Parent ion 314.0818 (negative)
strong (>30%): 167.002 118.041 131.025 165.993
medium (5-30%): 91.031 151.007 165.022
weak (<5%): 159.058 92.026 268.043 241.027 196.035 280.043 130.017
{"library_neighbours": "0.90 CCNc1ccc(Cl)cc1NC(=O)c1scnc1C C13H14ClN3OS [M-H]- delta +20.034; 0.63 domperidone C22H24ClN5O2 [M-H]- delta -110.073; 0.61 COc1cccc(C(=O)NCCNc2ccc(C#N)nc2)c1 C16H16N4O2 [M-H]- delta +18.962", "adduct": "[M-H]-", "neutral_mass": "315.0887", "candidate_formulas": "C15H14ClN5O (+1.2 ppm), C14H14N5O2P (+1.8 ppm), C12H20ClF2NO2S (+6.2 ppm); 57 CHNOPSFCl formulas within 10 ppm", "formula": "C15H14ClN5O", "fragments": "167.002 C7H4ClN2O-, 151.007 C7H4ClN2-, 131.025 C7H3N2O-, 118.041 C6H4N3-", "groups": "amide, aniline nitrogen, benzene ring, pyridine, aryl chloride", "name": "N-[5-chloro-2-(ethylamino)phenyl]-[1,2,4]triazolo[4,3-a]pyridine-6-carboxamide", "smiles": "n12cnnc1ccc(C(=O)Nc1cc(Cl)ccc1NCC)c2", "instrument": "Bruker timsTOF Pro 2", "collision_energy": "60 eV", "ccs": "175.1"}
